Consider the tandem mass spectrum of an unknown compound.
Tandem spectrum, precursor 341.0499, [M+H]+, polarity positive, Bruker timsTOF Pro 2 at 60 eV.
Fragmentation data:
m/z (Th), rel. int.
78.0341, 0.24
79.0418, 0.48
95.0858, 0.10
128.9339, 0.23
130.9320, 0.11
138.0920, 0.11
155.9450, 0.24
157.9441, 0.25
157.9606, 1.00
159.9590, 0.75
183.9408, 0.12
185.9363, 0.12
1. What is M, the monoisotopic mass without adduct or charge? 340.0423
2. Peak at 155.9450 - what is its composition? C5H3BrN+
3. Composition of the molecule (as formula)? C14H17BrN2O3
4. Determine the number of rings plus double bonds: 7
5. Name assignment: 3-[1-(3-bromopyridine-4-carbonyl)piperidin-2-yl]propanoic acid
6. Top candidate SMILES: O=C(O)CCC1CCCCN1C(=O)c1ccncc1Br
